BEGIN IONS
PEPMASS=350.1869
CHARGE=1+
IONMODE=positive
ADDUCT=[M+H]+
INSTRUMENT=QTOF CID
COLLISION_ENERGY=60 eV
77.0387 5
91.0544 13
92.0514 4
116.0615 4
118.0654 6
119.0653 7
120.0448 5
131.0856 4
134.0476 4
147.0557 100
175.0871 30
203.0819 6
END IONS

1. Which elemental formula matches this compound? C21H23N3O2
2. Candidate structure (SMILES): c1cccc2c1CCN(C(=O)c1cccc(N3CCCNC3=O)c1)CC2
3. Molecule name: 1-[3-(2,3,4,5-tetrahydro-1H-3-benzazepine-3-carbonyl)phenyl]-1,3-diazinan-2-one
